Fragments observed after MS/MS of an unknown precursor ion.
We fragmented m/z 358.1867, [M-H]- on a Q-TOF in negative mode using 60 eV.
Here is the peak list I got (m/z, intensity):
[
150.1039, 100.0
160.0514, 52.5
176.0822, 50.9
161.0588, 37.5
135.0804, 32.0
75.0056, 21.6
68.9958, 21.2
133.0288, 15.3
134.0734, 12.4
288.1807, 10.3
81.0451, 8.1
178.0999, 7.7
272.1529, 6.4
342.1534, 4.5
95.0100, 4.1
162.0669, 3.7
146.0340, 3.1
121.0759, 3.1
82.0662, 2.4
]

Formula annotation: C16H24F3N5O
Output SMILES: CC(N1CCN(C(=O)Nc2cnc(C(C)(C)C)nc2)CC1)C(F)(F)F
Name: N-(2-tert-butylpyrimidin-5-yl)-4-(1,1,1-trifluoropropan-2-yl)piperazine-1-carboxamide
